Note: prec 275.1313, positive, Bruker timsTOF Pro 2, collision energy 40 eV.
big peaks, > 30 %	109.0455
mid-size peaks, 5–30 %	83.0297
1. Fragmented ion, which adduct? [M+H]+
2. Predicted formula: C14H15FN4O
3. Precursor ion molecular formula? C14H16FN4O+
4. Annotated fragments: 109.0455 C7H6F+
5. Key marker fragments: 109.0455 = fluorobenzyl
6. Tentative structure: Cc1n[nH]nc1C(=O)N(Cc1ccc(F)cc1)C1CC1
7. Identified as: N-cyclopropyl-N-[(4-fluorophenyl)methyl]-5-methyl-2H-1,2,3-triazole-4-carboxamide
